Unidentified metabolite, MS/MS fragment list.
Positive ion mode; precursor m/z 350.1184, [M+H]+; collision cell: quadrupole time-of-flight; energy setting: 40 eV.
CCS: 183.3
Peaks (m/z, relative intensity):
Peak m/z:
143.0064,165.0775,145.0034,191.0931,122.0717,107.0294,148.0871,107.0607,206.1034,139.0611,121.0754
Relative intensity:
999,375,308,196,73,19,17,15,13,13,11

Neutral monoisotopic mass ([M+H]+): 350.1184 - 1.0073 = 349.1111 Da
Got 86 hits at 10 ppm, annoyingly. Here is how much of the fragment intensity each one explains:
C14H24NO5PS -0.4 ppm, 99%
C16H17ClFN5O +1.6 ppm, 100%
C15H17FN5O2P +2.1 ppm, 100%
C14H16FN7OS -2.8 ppm, 100%
C14H13F2N7O2 +3.6 ppm, 100%
Although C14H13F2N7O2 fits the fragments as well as C16H17ClFN5O does, the formula is C16H17ClFN5O (+1.6 ppm, RDBE 10).
The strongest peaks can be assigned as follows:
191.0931 C9H11N4O+, loss of C7H7ClFN
165.0775 C7H9N4O+, loss of C9H9ClFN
143.0064 C7H5ClF+, loss of C9H13N5O
122.0717 C6H8N3+, loss of C10H10ClFN2O
Fragments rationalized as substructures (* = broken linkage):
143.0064 *Cc1ccc(F)cc1Cl
Assigned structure c1cc(N2CCN(Cc3ccc(F)cc3Cl)CC2)nnc1C(N)=O; molecular formula C16H17ClFN5O.
